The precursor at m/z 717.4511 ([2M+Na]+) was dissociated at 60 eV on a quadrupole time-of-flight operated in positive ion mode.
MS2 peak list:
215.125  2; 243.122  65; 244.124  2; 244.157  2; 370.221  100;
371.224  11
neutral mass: 347.2321
formula: C18H29N5O2
precursor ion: C36H58N10NaO4+
fragments: 370.221 C18H29N5NaO2+, 243.122 C11H16N4NaO+
smiles: CN(C(=O)C(C)(C)N1CCOCC1)C1CCCN(c2cccnn2)C1
name: N,2-dimethyl-2-(morpholin-4-yl)-N-[1-(pyridazin-3-yl)piperidin-3-yl]propanamide
